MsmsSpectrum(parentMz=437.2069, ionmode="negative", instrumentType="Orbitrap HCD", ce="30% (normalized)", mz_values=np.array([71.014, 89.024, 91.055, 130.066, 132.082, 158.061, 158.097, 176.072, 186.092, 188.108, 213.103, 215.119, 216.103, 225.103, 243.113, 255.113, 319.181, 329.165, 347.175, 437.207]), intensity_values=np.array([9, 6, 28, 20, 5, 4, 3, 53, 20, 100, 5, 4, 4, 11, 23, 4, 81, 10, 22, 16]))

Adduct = [M-H]-
Neutral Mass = 438.2155
Precursor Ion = C25H29N2O5-
Formula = C25H30N2O5
Rdbe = 12
Class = Organic acids and derivatives > Carboxylic acids and derivatives > Amino acids, peptides, and analogues
Groups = carboxylic acid, ester, amide, secondary amine, benzene ring
Smiles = CCOC(=O)C(CCc1ccccc1)NC(C)C(=O)N1Cc2ccccc2CC1C(=O)O
Name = quinapril
